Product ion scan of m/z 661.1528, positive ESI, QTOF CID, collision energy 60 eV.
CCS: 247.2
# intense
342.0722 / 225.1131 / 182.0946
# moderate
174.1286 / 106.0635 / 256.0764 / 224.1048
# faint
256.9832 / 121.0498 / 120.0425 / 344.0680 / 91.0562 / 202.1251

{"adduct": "[2M+Na]+", "formula": "C15H17N3OS2", "name": "2-phenyl-1-(piperidin-1-yl)-2-(1,3,4-thiadiazol-2-ylsulfanyl)ethan-1-one", "smiles": "C(Sc1nncs1)(C(=O)N1CCCCC1)c1ccccc1"}
